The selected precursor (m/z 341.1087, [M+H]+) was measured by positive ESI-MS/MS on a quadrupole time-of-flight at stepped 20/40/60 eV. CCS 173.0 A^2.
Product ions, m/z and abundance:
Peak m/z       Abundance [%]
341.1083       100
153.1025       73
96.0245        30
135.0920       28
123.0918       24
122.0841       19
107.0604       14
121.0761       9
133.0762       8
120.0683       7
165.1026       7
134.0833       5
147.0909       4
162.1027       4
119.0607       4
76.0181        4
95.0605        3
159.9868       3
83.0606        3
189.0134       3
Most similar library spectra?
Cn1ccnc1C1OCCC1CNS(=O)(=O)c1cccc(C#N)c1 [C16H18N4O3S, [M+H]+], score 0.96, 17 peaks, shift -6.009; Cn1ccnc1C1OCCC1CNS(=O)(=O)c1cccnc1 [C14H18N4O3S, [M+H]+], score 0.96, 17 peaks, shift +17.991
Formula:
C14H17FN4O3S
Main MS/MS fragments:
153.1025 C8H13N2O+; 135.0920 C8H11N2+; 96.0245 C5H3FN+
SMILES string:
Cn1ccnc1C1OCCC1CNS(=O)(=O)c1cncc(F)c1
